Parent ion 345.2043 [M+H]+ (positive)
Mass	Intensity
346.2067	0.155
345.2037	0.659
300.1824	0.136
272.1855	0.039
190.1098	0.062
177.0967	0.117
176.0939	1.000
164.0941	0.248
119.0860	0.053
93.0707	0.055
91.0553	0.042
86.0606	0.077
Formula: C17H24N6O2
Fragments: 300.1824 C16H22N5O+, 176.0939 C8H10N5+, 164.0941 C7H10N5+
Smiles: Cc1nc2ncnn2c(N2CCC(C3CCC(C(N)=O)O3)CC2)c1C
Name: (2R,5S)-5-(1-{5,6-dimethyl-[1,2,4]triazolo[1,5-a]pyrimidin-7-yl}piperidin-4-yl)oxolane-2-carboxamide
Instrument: Bruker timsTOF Pro 2
Collision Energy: 40 eV
Ccs: 179.6
